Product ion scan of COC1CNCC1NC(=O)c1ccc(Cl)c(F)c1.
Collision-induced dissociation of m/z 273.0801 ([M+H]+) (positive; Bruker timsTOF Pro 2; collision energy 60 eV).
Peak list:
major (> 30 %) | 68.0494, 128.9907
moderate (5–30 %) | 74.0152, 93.0139, 108.9841, 156.9853, 156.9970
minor (≤ 5 %) | 143.0066
Collision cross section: 162.6
